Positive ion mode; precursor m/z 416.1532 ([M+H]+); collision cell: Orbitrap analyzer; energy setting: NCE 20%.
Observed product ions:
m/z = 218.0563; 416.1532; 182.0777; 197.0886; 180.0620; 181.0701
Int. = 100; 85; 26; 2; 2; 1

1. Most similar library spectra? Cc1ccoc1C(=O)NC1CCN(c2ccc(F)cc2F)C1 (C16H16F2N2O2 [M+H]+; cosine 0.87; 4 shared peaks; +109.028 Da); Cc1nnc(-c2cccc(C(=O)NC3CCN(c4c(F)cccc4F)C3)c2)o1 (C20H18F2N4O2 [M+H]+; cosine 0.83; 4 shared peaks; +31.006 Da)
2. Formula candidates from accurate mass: C19H27Cl2F4N (+0.6 ppm), C20H19F2N5O3 (+0.8 ppm), C17H28F3NO3S2 (-0.8 ppm), C14H25Cl2F2N7O (-1.6 ppm), C23H18FN5O2 (+3.5 ppm); 73 CHNOPSFCl formulas within 5 ppm
3. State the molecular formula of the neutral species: C20H19F2N5O3
4. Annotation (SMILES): n1(C)c(=O)c2cc(C(=O)NC3CCN(c4ccc(F)cc4F)C3)cnc2n(C)c1=O
